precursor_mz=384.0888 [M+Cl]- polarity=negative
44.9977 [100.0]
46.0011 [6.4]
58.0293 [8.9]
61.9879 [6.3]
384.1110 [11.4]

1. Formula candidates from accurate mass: C17H20ClN3O3 (+0.2 ppm), C10H19F4N5O2S (-0.5 ppm), C12H17F2N5O5 (-1.1 ppm), C14H24Cl2F3NO (+2.0 ppm); 36 CHNOPSFCl formulas within 5 ppm
2. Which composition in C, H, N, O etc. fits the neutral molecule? C17H20ClN3O3
3. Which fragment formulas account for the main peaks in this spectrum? 58.0293 C2H4NO-
4. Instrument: Orbitrap ID-X
5. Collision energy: 20% (normalized)
